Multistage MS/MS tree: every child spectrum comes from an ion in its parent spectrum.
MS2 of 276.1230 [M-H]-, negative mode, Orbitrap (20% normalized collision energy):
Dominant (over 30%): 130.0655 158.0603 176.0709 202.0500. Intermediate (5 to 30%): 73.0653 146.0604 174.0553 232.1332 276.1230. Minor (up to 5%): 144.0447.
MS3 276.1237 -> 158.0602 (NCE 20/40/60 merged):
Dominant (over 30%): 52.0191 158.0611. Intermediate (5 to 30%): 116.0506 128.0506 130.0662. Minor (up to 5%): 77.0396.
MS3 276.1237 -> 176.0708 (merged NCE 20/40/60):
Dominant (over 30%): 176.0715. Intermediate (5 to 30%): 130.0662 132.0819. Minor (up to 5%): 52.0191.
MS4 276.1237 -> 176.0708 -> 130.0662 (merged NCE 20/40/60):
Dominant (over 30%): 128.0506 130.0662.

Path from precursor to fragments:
C15H18NO4- -(C5H10O3)-> C10H8NO-
C15H18NO4- -(C5H8O2)-> C10H10NO2- -(CH2O2)-> C9H8N-
formula: C15H19NO4
smiles: CC(C)(C)OC(=O)N1c2ccccc2CCC1C(=O)O
